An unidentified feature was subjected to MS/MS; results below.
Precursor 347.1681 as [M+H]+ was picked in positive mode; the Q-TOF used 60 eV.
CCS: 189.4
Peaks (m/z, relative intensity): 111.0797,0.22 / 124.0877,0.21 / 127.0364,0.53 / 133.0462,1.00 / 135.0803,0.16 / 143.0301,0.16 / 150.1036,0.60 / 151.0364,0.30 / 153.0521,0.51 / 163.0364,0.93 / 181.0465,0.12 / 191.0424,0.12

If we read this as [M+H]+, the neutral should be 347.1681 - 1.0073 = 346.1608 Da.
59 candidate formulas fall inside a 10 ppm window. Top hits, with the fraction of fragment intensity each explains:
C18H20F2N4O +0.9 ppm, 100%
C13H18N10O2 -1.7 ppm, 79%
C11H17F3N10 +5.3 ppm, 94%
The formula C18H20F2N4O best accounts for the observed fragments, at +0.9 ppm and RDBE 10.
My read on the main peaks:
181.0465 C10H7F2O+, loss of C8H14N4
163.0364 C10H5F2+, loss of C8H16N4O
153.0521 C9H7F2+, loss of C9H14N4O
151.0364 C9H5F2+, loss of C9H16N4O
127.0364 C7H5F2+, loss of C11H16N4O
111.0797 C7H11O+, loss of C11H10F2N4
Structural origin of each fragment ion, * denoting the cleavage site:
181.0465 *C(=O)C1CC1c1ccc(F)c(F)c1
153.0521 *C1CC1c1ccc(F)c(F)c1
151.0364 *C1CC1c1ccc(F)c(F)c1
127.0364 *C(*)c1ccc(F)c(F)c1
Taken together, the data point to 2-(3,4-difluorophenyl)-N-{2-ethyl-5H,6H,7H,8H-[1,2,4]triazolo[1,5-a]pyridin-6-yl}cyclopropane-1-carboxamide (C18H20F2N4O; CCc1nc2n(n1)CC(NC(=O)C1CC1c1ccc(F)c(F)c1)CC2).
